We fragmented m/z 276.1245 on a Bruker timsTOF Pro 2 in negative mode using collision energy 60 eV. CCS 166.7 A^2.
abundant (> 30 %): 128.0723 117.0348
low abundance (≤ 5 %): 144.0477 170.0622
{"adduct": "[M-H]-", "formula": "C15H19NO4", "smiles": "COC(C(=O)N1CCCCC1C(=O)O)c1ccccc1"}
